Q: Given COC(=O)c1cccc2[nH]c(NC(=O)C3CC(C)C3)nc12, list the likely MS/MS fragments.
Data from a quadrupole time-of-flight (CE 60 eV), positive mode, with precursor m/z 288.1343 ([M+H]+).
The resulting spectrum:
abundant [above 30% of base peak] at m/z 105.0450	132.0561	160.0511.
less abundant [5-30%] at m/z 78.0339.
